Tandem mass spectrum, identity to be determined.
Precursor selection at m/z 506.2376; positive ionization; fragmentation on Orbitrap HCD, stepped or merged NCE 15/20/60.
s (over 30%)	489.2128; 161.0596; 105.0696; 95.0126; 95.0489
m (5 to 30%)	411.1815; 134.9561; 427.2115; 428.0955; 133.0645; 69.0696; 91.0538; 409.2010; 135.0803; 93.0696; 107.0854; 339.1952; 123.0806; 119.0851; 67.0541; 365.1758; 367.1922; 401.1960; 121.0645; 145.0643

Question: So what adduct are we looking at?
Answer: [M+NH4]+
Question: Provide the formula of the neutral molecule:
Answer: C26H32O9
Question: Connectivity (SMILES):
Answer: CC1(C)OC(=O)CC(O)C2(C)C1CC(=O)C1(C)C2C(O)CC2(C)C(c3ccoc3)OC(=O)C3OC321
Question: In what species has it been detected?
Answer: Clausena excavata
